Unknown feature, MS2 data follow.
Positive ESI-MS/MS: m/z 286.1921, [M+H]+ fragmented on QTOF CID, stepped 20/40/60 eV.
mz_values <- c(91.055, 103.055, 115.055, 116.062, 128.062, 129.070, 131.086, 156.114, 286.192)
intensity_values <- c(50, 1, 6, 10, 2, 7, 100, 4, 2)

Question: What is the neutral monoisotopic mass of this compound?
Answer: 285.1841
Question: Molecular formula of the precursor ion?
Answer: C17H24N3O+
Question: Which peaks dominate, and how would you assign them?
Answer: 131.086 C10H11+, 116.062 C9H8+, 91.055 C7H7+
Question: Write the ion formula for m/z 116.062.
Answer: C9H8+
Question: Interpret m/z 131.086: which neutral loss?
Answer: C7H13N3O
Question: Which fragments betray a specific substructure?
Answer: 91.055 = benzyl/tropylium
Question: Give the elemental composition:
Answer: C17H23N3O
Question: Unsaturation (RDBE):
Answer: 8
Question: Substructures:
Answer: tertiary amine; urea; benzene ring; piperidine
Question: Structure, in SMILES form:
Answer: CC(=Cc1ccccc1)CN1CCC2C(C1)NC(=O)N2C
